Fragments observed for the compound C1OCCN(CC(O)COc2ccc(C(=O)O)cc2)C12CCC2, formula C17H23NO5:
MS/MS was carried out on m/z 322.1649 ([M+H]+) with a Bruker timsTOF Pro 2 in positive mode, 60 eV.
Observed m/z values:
tall (> 30 %): 65.039 [C5H5+] 77.039 [C6H5+] 79.054 [C6H7+] 103.054 [C8H7+] 105.070 [C8H9+] 121.029 [C7H5O2+]. medium (5–30 %): 93.034 [C6H5O+] 151.039 [C8H7O3+].
CCS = 178.4
